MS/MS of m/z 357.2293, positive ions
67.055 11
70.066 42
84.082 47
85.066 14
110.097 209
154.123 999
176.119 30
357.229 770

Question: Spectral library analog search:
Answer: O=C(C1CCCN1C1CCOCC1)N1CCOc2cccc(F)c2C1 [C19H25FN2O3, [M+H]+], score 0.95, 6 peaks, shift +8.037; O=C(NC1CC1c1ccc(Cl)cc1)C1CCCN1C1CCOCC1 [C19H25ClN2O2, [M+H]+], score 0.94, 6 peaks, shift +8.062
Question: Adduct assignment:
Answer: [M+H]+
Question: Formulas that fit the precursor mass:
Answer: C20H28N4O2 (+2.2 ppm), C16H34ClFN2O3 (-6.1 ppm), C17H34F2O3S (+6.6 ppm); 35 CHNOPSFCl formulas within 10 ppm
Question: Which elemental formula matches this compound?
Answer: C20H28N4O2
Question: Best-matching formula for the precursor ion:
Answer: C20H29N4O2+
Question: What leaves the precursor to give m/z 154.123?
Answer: C11H13N3O
Question: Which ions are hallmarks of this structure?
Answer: 70.066 = pyrrolinium (proline/pyrrolidine immonium)
Question: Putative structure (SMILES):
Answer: CCn1c(NC(=O)C2CCCN2C2CCOCC2)nc2cc(C)ccc21
Question: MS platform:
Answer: Bruker timsTOF Pro 2
Question: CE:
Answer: stepped 20/40/60 eV
Question: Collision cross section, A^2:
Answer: 193.4
